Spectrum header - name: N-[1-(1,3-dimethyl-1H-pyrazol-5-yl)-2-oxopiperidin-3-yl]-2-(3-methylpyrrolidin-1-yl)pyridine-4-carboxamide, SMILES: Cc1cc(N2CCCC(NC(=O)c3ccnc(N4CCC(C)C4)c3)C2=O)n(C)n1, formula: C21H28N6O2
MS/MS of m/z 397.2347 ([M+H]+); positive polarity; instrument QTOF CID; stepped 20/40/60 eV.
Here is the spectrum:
(134.0972, 14)
(150.0670, 8) (C7H8N3O+)
(161.1082, 18) (C10H13N2+)
(162.1147, 15) (C10H14N2+)
(164.1189, 63) (C9H14N3+)
(189.1025, 13) (C11H13N2O+)
(206.1296, 25) (C11H16N3O+)
(397.2354, 100) (C21H29N6O2+)
Collision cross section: 212.3
